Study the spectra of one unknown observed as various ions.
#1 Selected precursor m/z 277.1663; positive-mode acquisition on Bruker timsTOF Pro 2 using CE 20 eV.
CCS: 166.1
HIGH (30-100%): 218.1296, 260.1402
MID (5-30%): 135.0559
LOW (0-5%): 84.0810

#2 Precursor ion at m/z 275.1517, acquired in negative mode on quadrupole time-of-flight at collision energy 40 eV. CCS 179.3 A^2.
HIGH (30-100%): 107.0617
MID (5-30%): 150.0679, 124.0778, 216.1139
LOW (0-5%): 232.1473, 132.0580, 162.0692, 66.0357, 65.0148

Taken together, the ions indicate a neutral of 276.1590 from 277.1663 as [M+H]+; 276.1590 from 275.1517 as [M-H]-.
What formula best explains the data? C14H20N4O2. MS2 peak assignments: from the [M+H]+ precursor, 260.1402 C14H18N3O2+; 218.1296 C12H16N3O+; 135.0559 C7H7N2O+. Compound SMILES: NC(=O)CC1CCCCN1C(=O)c1cc(C2CC2)[nH]n1. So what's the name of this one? 2-[1-(5-cyclopropyl-1H-pyrazole-3-carbonyl)piperidin-2-yl]acetamide.
